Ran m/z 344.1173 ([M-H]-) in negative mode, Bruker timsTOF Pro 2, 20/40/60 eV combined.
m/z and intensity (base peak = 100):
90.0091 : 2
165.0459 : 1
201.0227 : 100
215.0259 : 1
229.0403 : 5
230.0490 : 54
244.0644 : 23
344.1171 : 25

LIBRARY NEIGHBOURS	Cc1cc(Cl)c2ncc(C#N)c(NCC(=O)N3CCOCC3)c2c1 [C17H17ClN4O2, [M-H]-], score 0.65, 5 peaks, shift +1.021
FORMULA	C18H20ClN3O2
FRAGMENTS	244.0644 C13H11ClN3-, 230.0490 C12H9ClN3-, 201.0227 C11H6ClN2-
SMILES	Cc1cc(Cl)c2ncc(C#N)c(N(C)CC3(O)CCOCC3)c2c1
